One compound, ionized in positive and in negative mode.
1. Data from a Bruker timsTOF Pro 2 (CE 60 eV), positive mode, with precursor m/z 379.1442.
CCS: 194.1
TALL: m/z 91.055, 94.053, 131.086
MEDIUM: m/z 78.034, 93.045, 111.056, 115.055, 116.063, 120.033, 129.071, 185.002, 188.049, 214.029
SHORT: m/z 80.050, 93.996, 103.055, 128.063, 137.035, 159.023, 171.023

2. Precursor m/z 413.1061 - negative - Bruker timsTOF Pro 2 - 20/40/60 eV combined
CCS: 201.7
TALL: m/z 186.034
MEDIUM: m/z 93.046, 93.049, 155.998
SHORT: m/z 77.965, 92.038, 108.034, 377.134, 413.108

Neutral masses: 378.1369 from 379.1442 as [M+H]+; 378.1367 from 413.1061 as [M+Cl]-.
What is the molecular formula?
C17H22N4O4S
Peak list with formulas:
from the [M+H]+ precursor, 131.086 C10H11+; 129.071 C10H9+; 116.063 C9H8+; 94.053 C5H6N2+; 91.055 C7H7+
What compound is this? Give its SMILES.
CNS(=O)(=O)c1ccc(NC(=O)NC(CCCO)c2ccccc2)nc1
So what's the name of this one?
1-(4-hydroxy-1-phenylbutyl)-3-[5-(methylsulfamoyl)pyridin-2-yl]urea
